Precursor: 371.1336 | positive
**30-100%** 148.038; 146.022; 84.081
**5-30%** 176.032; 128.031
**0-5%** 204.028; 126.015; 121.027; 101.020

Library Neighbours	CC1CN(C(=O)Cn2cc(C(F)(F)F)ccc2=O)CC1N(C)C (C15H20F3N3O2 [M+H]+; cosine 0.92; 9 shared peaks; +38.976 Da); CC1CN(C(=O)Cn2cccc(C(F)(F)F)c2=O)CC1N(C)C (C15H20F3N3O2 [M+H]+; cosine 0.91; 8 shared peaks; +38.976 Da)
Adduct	[M+H]+
Candidate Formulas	C8H19ClF4N8O2 (+2.1 ppm), C16H17F3N4O3 (+2.8 ppm), C11H18N10O3S (-5.6 ppm), C10H22ClF3N4O5 (+8.8 ppm), C12H20F2N4O7 (-9.9 ppm); 113 CHNOPSFCl formulas within 10 ppm
Formula	C16H17F3N4O3
Rdbe	9
Smiles	Cc1nc(C2CCCCN2C(=O)Cn2cccc(C(F)(F)F)c2=O)no1
Instrument	Bruker timsTOF Pro 2
Collision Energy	60 eV
Ccs	170.9
